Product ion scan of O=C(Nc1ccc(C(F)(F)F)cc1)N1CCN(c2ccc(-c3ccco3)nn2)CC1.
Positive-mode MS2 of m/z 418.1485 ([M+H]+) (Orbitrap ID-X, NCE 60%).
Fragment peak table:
abundant (> 30 %) | 188.0818 [C10H10N3O+]	231.1242 [C12H15N4O+]
less abundant (5–30 %) | 70.0649 [C4H8N+]	83.0602 [C4H7N2+]	136.0868 [C7H10N3+]	147.0551 [C8H7N2O+]	160.0868 [C9H10N3+]	162.0661 [C8H8N3O+]	186.0662 [C10H8N3O+]	214.0976 [C12H12N3O+]	229.0723 [C11H9N4O2+]	257.1035 [C13H13N4O2+]
